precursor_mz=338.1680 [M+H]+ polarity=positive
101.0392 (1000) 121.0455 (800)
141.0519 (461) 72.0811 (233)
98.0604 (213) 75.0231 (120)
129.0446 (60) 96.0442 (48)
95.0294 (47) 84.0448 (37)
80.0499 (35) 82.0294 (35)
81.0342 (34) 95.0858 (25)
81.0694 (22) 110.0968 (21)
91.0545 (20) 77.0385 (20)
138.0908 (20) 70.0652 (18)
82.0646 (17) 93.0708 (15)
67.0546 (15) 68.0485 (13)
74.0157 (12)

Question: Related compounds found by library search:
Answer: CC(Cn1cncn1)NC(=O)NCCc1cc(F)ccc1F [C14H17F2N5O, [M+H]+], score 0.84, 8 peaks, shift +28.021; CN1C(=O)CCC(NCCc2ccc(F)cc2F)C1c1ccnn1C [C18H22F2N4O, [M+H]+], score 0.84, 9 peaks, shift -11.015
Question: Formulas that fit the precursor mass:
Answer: C17H21F2N3O2 (+1.6 ppm), C17H24FN3OS (-5.0 ppm), C11H23F4N3O4 (-5.2 ppm); 37 CHNOPSFCl formulas within 10 ppm
Question: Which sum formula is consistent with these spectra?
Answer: C17H21F2N3O2
Question: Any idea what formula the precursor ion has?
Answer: C17H22F2N3O2+
Question: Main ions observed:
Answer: 141.0519 C8H7F2+; 98.0604 C5H8NO+; 96.0442 C5H6NO+; 95.0294 C6H4F+; 84.0448 C4H6NO+; 80.0499 C5H6N+; 75.0231 C6H3+; 72.0811 C4H10N+
Question: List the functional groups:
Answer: lactam, urea, benzene ring, aryl fluoride
Question: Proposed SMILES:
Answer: O=C(NCCc1cc(F)ccc1F)NCC1CC(=O)N(C2CC2)C1
Question: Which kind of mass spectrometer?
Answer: Bruker timsTOF Pro 2
Question: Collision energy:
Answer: 60 eV
Question: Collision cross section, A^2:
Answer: 170.8
